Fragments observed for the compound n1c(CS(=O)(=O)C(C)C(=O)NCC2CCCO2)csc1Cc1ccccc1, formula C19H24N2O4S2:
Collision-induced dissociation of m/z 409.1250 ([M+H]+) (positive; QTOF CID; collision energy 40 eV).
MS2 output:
91.055=12
188.054=100
216.085=10
244.080=3
